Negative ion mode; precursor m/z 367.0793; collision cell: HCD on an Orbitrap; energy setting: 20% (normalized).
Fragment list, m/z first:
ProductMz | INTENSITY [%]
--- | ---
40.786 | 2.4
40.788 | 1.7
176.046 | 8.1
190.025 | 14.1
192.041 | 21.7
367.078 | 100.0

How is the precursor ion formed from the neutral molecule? [M-H]-. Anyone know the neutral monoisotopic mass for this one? 368.0869. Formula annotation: C16H12N6O5. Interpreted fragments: 192.041 C8H6N3O3-; 190.025 C8H4N3O3-; 176.046 C8H6N3O2-. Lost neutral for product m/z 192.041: C8H5N3O2. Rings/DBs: 14. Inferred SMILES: O=[N+]([O-])c1ccc2nc(COCc3nc4ccc([N+](=O)[O-])cc4[nH]3)[nH]c2c1.
